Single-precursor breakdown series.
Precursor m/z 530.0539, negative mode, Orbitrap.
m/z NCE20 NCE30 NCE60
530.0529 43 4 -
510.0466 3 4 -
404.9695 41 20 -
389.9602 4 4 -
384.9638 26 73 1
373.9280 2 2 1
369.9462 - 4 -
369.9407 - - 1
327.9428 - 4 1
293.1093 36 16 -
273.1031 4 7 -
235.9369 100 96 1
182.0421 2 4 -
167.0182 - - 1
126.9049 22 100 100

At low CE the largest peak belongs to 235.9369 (C6H4FIN-); by high CE, 126.9049 (I-) is largest.
{"adduct": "[M-H]-", "fragments": "235.9369 C6H4FIN-, 126.9049 I-", "formula": "C21H21F3IN3O2", "name": "Cobimetinib", "smiles": "O=C(c1ccc(F)c(F)c1Nc1ccc(I)cc1F)N1CC(O)(C2CCCCN2)C1"}
